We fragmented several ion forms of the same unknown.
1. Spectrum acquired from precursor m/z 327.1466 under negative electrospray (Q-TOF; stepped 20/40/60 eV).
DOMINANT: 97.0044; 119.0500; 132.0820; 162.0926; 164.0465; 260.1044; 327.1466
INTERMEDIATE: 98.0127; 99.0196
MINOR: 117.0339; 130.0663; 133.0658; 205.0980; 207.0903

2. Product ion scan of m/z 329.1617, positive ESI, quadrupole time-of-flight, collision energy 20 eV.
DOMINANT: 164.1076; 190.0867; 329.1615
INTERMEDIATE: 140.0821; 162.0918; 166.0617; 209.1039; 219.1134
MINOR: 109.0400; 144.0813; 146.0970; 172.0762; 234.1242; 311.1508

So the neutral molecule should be 328.1539 from 327.1466 as [M-H]-, 328.1544 from 329.1617 as [M+H]+.
formula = C17H20N4O3
fragments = from the [M-H]- precursor, 164.0465 C7H6N3O2-, 162.0926 C10H12NO-, 132.0820 C9H10N-, 119.0500 C8H7O-, 99.0196 C3H3N2O2-
smiles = O=C(NCc1nc(C2CC2)no1)N1CCOC(c2ccccc2)C1
